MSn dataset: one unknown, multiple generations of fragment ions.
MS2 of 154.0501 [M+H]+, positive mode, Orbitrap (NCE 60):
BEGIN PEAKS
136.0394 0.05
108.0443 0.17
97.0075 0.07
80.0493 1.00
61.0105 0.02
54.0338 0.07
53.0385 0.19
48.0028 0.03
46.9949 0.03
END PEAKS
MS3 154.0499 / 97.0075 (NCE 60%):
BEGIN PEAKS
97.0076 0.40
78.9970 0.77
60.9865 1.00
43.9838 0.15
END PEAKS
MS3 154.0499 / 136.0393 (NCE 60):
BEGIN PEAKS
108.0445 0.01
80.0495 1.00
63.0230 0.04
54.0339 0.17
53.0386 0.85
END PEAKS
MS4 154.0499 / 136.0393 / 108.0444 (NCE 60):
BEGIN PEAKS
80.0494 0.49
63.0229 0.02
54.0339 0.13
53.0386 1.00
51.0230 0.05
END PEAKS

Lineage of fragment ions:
C7H8NO3+, minus H2O gives C7H6NO2+, minus CO gives C6H6NO+
1. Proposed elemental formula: C7H7NO3
2. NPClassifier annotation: Amino acids and Peptides / Small peptides
3. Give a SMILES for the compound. Oc1cccc(C(=O)O)c1N
4. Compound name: 2-Amino-3-hydroxybenzoic acid
